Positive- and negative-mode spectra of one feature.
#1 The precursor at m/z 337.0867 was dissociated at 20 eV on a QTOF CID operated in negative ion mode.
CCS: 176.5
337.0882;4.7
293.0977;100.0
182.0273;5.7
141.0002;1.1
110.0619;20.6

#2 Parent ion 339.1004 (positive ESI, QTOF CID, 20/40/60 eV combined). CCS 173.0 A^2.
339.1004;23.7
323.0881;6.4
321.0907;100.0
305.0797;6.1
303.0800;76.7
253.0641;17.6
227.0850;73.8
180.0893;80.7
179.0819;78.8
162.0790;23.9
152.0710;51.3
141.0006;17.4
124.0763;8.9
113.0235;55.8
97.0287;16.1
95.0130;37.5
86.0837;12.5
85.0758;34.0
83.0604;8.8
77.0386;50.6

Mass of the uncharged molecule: 338.0940 from 337.0867 as [M-H]-, 338.0931 from 339.1004 as [M+H]+.
1. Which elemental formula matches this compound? C15H18N2O5S
2. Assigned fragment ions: from the [M+H]+ precursor, 321.0907 C15H17N2O4S+; 303.0800 C15H15N2O3S+; 227.0850 C10H15N2O2S+; 180.0893 C9H12N2O2+; 179.0819 C9H11N2O2+
3. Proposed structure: O=C(O)C1(C(=O)N2CCN(S(=O)(=O)c3ccccc3)CC2)CC1
